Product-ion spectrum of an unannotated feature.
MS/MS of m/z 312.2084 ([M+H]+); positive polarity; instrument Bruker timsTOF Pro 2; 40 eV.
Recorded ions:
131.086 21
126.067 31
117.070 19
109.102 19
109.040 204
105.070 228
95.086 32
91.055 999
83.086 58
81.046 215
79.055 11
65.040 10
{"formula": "C19H25N3O", "smiles": "O=C(Cc1ccn[nH]1)NC(CC1CCCCC1)c1ccccc1"}
